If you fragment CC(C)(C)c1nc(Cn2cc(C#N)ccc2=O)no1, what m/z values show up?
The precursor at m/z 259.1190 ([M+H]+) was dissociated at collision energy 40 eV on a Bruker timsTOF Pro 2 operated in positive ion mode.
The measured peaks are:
major: 121.0400 [C6H5N2O+] 105.0450 [C6H5N2+] 103.0293 [C6H3N2+] | moderate: 93.0449 [C5H5N2+] 78.0342 [C5H4N+] | minor: 147.0668 133.0402 [C7H5N2O+] 130.0403 [C7H4N3+] 120.0557 76.0182 [C5H2N+]
Ion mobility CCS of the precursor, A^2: 162.8
